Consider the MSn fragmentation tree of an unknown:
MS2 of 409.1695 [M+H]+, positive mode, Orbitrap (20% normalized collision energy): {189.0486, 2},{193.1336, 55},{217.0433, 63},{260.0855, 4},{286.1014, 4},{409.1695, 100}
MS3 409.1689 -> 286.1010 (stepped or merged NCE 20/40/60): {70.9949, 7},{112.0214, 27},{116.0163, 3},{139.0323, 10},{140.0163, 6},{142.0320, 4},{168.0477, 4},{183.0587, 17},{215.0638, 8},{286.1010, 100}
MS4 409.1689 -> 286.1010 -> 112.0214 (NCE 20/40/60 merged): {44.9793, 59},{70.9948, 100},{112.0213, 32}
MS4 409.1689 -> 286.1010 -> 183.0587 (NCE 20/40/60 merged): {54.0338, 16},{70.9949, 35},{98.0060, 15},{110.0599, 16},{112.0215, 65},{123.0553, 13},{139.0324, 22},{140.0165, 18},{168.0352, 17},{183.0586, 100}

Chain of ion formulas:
C22H25N4O2S+ -(C7H9NO)-> C15H16N3OS+ -(C7H5N)-> C8H11N2OS+
Q: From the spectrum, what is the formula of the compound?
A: C22H24N4O2S
Q: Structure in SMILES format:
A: COc1ccccc1N1CCN(C(=O)Cc2csc(Nc3ccccc3)n2)CC1
